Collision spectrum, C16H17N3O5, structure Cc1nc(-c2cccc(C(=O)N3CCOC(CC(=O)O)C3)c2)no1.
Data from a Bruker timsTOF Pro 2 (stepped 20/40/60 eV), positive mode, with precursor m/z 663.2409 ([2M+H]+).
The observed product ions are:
# major
332.125 [C16H18N3O5+]; 187.050 [C10H7N2O2+]
Ion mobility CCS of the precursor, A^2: 256.4
